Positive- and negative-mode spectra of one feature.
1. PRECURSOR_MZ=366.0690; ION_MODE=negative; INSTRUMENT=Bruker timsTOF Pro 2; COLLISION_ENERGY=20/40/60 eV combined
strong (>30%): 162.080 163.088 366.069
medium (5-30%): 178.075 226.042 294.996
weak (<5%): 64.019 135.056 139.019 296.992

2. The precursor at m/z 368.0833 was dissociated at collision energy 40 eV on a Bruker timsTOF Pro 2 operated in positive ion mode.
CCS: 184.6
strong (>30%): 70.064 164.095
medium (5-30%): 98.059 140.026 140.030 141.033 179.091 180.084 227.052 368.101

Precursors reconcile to 367.0763 from 366.0690 as [M-H]-, 367.0760 from 368.0833 as [M+H]+.
Q: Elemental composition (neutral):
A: C16H18ClN3O3S
Q: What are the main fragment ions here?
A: from the [M-H]- precursor, 294.996 C12H8ClN2O3S-; 163.088 C9H11N2O-; 135.056 C7H7N2O-
Q: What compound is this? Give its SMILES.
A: Cc1ccc(NS(=O)(=O)c2c[nH]c(C(=O)N3CCCC3)c2)cc1Cl
Q: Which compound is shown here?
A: N-(3-chloro-4-methylphenyl)-5-(pyrrolidine-1-carbonyl)-1H-pyrrole-3-sulfonamide
